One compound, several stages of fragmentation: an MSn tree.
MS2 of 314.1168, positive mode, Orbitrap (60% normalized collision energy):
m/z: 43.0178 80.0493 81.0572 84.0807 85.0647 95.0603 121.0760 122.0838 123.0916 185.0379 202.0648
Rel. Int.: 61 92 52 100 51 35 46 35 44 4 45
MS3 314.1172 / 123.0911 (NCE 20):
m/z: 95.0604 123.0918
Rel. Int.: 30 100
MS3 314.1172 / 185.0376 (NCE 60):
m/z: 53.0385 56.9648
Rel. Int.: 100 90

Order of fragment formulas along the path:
C13H20N3O4S+, minus C6H9NO4S gives C7H11N2+
C13H20N3O4S+, minus C6H11NO2 gives C7H9N2O2S+
1. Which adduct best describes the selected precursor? [M+H]+
2. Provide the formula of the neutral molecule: C13H19N3O4S
3. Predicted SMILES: Cn1nc(C2CC2)cc1S(=O)(=O)N1CCCC1(C)C(=O)O
